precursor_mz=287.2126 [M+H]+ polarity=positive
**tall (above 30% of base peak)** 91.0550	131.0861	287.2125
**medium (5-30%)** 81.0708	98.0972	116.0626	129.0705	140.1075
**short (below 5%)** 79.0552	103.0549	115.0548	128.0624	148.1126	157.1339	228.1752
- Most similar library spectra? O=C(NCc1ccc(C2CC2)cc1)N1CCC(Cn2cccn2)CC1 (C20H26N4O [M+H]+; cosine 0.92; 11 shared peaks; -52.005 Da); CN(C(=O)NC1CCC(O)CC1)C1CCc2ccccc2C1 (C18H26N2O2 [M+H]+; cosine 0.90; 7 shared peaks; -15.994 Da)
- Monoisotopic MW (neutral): 286.2045
- Elemental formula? C18H26N2O
- Peaks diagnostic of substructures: 91.0550 = benzyl/tropylium
- Structure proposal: N(C(C)=O)C1CCC(NCC2CCc3ccccc32)CC1
- Instrument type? Bruker timsTOF Pro 2
- Which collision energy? 20/40/60 eV combined
- CCS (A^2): 169.6
